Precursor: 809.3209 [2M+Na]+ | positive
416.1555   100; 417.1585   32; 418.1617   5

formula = C20H22F3N3O2
instrument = Bruker timsTOF Pro 2
collision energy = 40 eV
ccs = 264.9
